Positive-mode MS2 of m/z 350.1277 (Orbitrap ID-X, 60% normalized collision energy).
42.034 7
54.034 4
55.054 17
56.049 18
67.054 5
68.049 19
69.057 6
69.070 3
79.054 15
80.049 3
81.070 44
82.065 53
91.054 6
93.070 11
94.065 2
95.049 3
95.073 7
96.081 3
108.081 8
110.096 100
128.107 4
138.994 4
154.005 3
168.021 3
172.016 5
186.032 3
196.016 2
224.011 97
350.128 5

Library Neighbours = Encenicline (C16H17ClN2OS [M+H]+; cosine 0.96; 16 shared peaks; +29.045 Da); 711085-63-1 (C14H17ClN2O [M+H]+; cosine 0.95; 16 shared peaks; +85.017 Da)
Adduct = [M+H]+
Candidate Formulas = C11H24FNO8S (-0.7 ppm), C13H13F2N9O (-2.0 ppm), C15H16F5N3O (-2.7 ppm), C17H20ClN3O3 (+3.2 ppm), C12H25F2NO4S2 (+3.2 ppm); 38 CHNOPSFCl formulas within 5 ppm
Formula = C17H20ClN3O3
Fragments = 224.011 C10H7ClNO3+; 110.096 C7H12N+; 82.065 C5H8N+
Class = Benzoxazinones
Groups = amide; lactam; tertiary amine; benzene ring; piperidine; aryl chloride
Name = Azasetron
Smiles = N12CCC(CC1)C(NC(=O)c1cc(Cl)cc3c1OCC(=O)N3C)C2
